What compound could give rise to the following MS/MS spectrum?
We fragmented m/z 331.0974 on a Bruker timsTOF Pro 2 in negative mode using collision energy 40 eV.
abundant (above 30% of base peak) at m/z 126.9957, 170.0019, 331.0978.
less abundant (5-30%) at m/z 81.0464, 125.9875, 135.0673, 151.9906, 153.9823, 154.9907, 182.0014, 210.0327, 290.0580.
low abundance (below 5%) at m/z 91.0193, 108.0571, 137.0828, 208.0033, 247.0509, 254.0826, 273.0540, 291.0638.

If [M-H]- is correct, the neutral compound is 331.0974 + 1.0073 = 332.1047 Da.
Elemental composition C16H17ClN4O2 (+2.0 ppm, RDBE 10), picked from 79 formulas within 10 ppm.
Diagnostic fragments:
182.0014 C8H5ClNO2-, loss of C8H11N3
170.0019 C7H5ClNO2-, loss of C9H11N3
154.9907 C7H4ClO2-, loss of C9H12N4
135.0673 C6H7N4-, loss of C10H9ClO2
126.9957 C6H4ClO-, loss of C10H12N4O
Verdict: c1(C(=O)NCc2nnc(C3CC3)n2C2CC2)cc(Cl)ccc1O (formula C16H17ClN4O2).
